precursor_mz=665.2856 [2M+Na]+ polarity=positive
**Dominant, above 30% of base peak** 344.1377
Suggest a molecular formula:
C19H19N3O2
Label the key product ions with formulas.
344.1377 C19H19N3NaO2+
Compute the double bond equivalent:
12
MS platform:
Bruker timsTOF Pro 2
Energy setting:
40 eV
Collision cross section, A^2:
251.6
